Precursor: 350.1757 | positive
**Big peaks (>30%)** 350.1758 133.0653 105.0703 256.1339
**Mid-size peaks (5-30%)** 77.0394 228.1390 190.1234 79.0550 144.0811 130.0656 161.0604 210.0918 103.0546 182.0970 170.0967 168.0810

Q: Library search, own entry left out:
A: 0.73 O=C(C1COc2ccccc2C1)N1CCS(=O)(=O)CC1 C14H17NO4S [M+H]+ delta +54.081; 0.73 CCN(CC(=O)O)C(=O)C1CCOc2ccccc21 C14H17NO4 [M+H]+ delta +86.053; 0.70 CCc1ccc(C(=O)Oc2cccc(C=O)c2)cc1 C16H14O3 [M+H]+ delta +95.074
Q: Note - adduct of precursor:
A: [M+H]+
Q: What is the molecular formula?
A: C22H23NO3
Q: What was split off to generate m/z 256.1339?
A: C6H6O
Q: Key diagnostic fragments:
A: 77.0394 = phenyl
Q: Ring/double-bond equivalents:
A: 12
Q: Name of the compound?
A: 1-(1-phenoxycyclopropanecarbonyl)-1,2-dihydrospiro[indole-3,4'-oxane]
Q: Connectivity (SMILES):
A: O=C(N1CC2(CCOCC2)c2ccccc21)C1(Oc2ccccc2)CC1
Q: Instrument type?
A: Bruker timsTOF Pro 2
Q: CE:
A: stepped 20/40/60 eV
Q: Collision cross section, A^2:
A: 181.3
